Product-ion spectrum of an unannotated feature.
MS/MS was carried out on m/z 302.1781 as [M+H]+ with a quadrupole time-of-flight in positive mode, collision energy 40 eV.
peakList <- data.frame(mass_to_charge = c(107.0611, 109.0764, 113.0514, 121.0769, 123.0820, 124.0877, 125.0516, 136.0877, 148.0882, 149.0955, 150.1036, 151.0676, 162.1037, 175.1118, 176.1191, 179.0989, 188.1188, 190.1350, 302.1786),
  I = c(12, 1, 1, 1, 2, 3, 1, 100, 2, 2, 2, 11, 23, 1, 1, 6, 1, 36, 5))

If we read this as [M+H]+, the neutral should be 302.1781 - 1.0073 = 301.1708 Da.
There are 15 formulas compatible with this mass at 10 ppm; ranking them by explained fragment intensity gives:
C16H20FN5 +1.8 ppm, 99%
C13H21F2N5O -2.0 ppm, 99%
C13H24FN5S -9.4 ppm, 99%
C11H23N7OS +7.8 ppm, 89%
Candidate C16H20FN5 preferred (+1.8 ppm, RDBE 9); candidates such as C13H21F2N5O achieve the same coverage only with more heteroatom kinds.
Taking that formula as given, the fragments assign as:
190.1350 C11H16N3+, loss of C5H5FN2
162.1037 C9H12N3+, loss of C7H9FN2
151.0676 C8H8FN2+, loss of C8H13N3
136.0877 C7H10N3+, loss of C9H11FN2
107.0611 C6H7N2+, loss of C10H14FN3
Match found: C16H20FN5 / Cc1cc(N2CCC(Nc3ncccc3F)CC2)nc(C)n1
